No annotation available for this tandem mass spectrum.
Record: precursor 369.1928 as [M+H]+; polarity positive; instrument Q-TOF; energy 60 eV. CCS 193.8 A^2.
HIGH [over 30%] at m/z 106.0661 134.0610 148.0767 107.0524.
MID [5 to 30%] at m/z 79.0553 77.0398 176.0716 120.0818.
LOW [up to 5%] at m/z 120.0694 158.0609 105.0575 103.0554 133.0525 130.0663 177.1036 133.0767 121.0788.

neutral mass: 368.1848
precursor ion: C20H25N4O3+
fragments: 148.0767 C9H10NO+, 134.0610 C8H8NO+, 106.0661 C7H8N+
diagnostic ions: 77.0398 = phenyl
formula: C20H24N4O3
rdbe: 11
groups: amide; aniline nitrogen; benzene ring; pyridine; morpholine
smiles: CC(=O)Nc1cccc(C(=O)NCc2cccc(N3CCOCC3)n2)c1C
